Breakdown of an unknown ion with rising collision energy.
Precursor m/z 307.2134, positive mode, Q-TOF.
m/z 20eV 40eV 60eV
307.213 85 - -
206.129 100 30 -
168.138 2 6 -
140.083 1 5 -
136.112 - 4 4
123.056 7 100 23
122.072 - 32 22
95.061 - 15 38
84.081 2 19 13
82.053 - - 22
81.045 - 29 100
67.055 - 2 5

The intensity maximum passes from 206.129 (C11H16N3O+) at low energy to 81.045 (C4H5N2+) at high energy.
So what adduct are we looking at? [M+H]+
Which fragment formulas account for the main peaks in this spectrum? 206.129 C11H16N3O+, 123.056 C6H7N2O+, 122.072 C6H8N3+, 95.061 C5H7N2+, 84.081 C5H10N+, 82.053 C4H6N2+, 81.045 C4H5N2+
From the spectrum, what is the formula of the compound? C16H26N4O2
Report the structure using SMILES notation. COC1CCN(C2CCCC2NC(=O)CCc2c[nH]cn2)C1
